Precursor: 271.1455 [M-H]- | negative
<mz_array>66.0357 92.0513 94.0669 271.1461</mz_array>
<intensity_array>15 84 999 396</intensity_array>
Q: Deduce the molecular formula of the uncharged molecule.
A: C16H20N2O2
Q: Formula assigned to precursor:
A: C16H19N2O2-
Q: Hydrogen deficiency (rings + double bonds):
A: 8
Q: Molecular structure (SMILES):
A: CCOc1cc(NC(=O)C2(C#N)CCCC2)ccc1C
Q: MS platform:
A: Bruker timsTOF Pro 2
Q: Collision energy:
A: 20 eV
Q: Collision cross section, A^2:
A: 173.9
